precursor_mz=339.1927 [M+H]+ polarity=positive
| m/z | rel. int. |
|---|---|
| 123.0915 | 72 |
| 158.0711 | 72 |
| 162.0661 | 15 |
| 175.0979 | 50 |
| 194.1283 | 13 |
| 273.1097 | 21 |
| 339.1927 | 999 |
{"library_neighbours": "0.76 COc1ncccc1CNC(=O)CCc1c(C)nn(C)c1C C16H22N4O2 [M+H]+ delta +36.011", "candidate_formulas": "C18H22N6O (-0.3 ppm), C15H31FN2OS2 (-2.2 ppm), C13H22F4N6 (+3.6 ppm); 19 CHNOPSFCl formulas within 5 ppm", "formula": "C18H22N6O", "fragments": "175.0979 C9H11N4+; 158.0711 C9H8N3+; 123.0915 C7H11N2+", "smiles": "Cc1nn(C)c(C)c1CCC(=O)NCc1ccc(-n2ccnc2)nc1", "instrument": "Orbitrap ID-X", "collision_energy": "20% (normalized)"}
